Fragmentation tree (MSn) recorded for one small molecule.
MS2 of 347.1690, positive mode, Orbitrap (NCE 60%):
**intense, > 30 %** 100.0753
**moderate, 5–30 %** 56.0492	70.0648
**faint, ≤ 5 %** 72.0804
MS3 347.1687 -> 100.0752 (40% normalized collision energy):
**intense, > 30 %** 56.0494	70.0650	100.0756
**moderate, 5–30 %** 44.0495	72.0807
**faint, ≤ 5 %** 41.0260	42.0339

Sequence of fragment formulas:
C15H22F3N4O2+ -(C10H12F3N3O)-> C5H10NO+
{"adduct": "[M+H]+", "formula": "C15H21F3N4O2", "smiles": "FC(F)(F)c1ccn(C2CCN(C(=O)CN3CCOCC3)CC2)n1"}
